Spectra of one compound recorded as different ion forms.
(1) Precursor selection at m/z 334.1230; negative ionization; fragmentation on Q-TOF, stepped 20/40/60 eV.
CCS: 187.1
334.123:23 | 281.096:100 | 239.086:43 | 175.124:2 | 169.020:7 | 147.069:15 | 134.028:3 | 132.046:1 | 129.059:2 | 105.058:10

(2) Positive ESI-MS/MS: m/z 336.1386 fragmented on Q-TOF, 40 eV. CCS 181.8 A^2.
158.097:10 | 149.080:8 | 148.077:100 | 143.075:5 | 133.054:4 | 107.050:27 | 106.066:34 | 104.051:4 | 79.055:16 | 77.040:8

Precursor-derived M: 335.1303 from 334.1230 as [M-H]-, 335.1313 from 336.1386 as [M+H]+.
1. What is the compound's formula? C16H21N3O3S
2. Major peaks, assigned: from the [M-H]- precursor, 281.096 C13H17N2O3S-, 239.086 C11H15N2O2S-, 169.020 C7H7NO2S-, 147.069 C9H9NO-, 105.058 C7H7N-
3. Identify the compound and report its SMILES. CC(=O)Nc1cc(S(=O)(=O)N(CCC#N)CC2CC2)ccc1C
4. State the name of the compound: N-{5-[(2-cyanoethyl)(cyclopropylmethyl)sulfamoyl]-2-methylphenyl}acetamide
